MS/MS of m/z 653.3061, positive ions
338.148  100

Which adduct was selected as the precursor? [2M+Na]+
Neutral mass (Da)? 315.1583
Best-fit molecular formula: C17H21N3O3
Instrument: Bruker timsTOF Pro 2
Energy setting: 20 eV
CCS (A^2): 250.0
